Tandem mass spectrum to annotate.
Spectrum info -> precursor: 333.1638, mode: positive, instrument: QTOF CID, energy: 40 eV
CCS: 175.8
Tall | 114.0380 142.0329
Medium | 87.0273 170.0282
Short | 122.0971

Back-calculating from [M+H]+, 333.1638 - 1.0073 yields a neutral mass of 332.1565 Da.
Tolerance 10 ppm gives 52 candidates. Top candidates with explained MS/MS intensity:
C11H24N8S2 0.0 ppm, 100%
C18H24N2O2S +2.0 ppm, 100%
C13H25ClN6S +4.6 ppm, 100%
Equally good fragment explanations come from C18H24N2O2S and C11H24N8S2. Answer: C18H24N2O2S, with +2.0 ppm error and RDBE 8.
How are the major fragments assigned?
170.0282 C7H8NO2S+, loss of C11H17N
142.0329 C6H8NOS+, loss of C12H17NO
114.0380 C5H8NS+, loss of C13H17NO2
Substructures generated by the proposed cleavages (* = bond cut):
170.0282 *C(=O)Cn1c(C)c(C)sc1=O
142.0329 *Cn1c(C)c(C)sc1=O
Formula C18H24N2O2S - structure Cc1ccc(C)c(N(C(=O)Cn2c(C)c(C)sc2=O)C(C)C)c1.
Similar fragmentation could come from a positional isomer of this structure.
